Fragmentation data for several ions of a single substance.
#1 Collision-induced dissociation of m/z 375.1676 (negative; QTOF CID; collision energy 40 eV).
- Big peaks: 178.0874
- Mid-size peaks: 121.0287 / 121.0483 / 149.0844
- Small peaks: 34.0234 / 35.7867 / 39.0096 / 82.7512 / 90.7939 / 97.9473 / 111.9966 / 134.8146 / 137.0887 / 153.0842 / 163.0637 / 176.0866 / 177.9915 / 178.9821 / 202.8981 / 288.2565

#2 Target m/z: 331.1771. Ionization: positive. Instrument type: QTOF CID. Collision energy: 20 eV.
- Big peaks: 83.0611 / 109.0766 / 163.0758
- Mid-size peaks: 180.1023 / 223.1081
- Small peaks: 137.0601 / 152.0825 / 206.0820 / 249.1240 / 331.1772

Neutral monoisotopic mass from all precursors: 330.1694 from 375.1676 as [M+HCOO]-, 330.1698 from 331.1771 as [M+H]+.
FORMULA: C17H22N4O3
FRAGMENTS: from the [M+HCOO]- precursor, 178.0874 C10H12NO2-, 163.0637 C7H7N4O-, 149.0844 C7H9N4-, 121.0287 C7H5O2-
SMILES: COc1ccc2c(c1)OCC(NC(=O)NC(C)c1cnn(C)c1)C2
